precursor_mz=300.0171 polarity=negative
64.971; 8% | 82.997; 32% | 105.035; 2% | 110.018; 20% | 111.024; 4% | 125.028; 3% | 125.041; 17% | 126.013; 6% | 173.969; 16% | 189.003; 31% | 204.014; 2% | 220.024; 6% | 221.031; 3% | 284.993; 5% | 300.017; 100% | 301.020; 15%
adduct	[M-H]-
neutral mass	301.0243
candidate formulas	C12H12FNO3S2 (+0.4 ppm), C12H4FN5O4 (-1.2 ppm), C9H13F2NO4S2 (-3.4 ppm), C7H12F5NO2S2 (+4.7 ppm), C12H13ClNO4P (-9.0 ppm); 59 CHNOPSFCl formulas within 10 ppm
formula	C12H12FNO3S2
fragments	284.993 C11H8FNO3S2-, 189.003 C7H6FO3S-, 173.969 C5H4NO2S2-, 125.041 C7H6FO-, 110.018 C6H3FO-, 82.997 C4H3S-, 64.971 HO2S-
name	4-fluoro-3-methoxy-N-[(thiophen-2-yl)methyl]benzene-1-sulfonamide
smiles	C(NS(=O)(=O)c1ccc(F)c(OC)c1)c1cccs1
instrument	Bruker timsTOF Pro 2
collision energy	stepped 20/40/60 eV
ccs	164.5
